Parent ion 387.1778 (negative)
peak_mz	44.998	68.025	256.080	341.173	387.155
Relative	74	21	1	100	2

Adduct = [M+HCOO]-
Formula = C17H22N6O2
Neutral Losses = CH2O2 (formic acid from the adduct) to 341.173
Name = 1-(4-{[2-(1H-1,2,4-triazol-1-yl)ethyl]carbamoyl}phenyl)piperidine-3-carboxamide
Smiles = NC(=O)C1CCCN(c2ccc(C(=O)NCCn3cncn3)cc2)C1
Instrument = Orbitrap ID-X
Collision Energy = NCE 20
